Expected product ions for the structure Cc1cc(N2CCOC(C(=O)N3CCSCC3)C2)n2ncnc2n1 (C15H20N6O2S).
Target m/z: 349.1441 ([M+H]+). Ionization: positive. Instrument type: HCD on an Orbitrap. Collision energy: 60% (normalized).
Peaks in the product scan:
strong (>30%): 109.051 149.069 [C6H7N5+] 149.082 162.077 [C7H8N5+] 176.093 [C8H10N5+] 218.104 [C10H12N5O+] 349.144 [C15H21N6O2S+]
medium (5-30%): 87.026 [C4H7S+] 130.032 [C5H8NOS+] 135.066 [C6H7N4+] 175.062 [C8H7N4O+] 200.093 [C10H10N5+]
